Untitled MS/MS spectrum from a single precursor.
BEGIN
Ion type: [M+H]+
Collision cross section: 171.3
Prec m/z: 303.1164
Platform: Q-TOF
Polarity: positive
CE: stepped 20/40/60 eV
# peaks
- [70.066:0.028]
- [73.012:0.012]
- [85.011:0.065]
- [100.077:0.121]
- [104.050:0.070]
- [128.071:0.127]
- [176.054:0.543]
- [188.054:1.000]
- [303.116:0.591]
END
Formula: C16H18N2O2S
Smiles: Cc1nc(-c2ccccc2)sc1CN1CCCC1C(=O)O
